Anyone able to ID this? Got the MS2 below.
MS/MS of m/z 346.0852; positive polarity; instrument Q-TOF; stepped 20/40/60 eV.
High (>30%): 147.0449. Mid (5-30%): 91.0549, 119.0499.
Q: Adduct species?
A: [M+H]+
Q: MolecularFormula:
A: C18H16ClNO4
Q: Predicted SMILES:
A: O=C(O)CC(NC(=O)c1ccc2c(c1)CCO2)c1cccc(Cl)c1
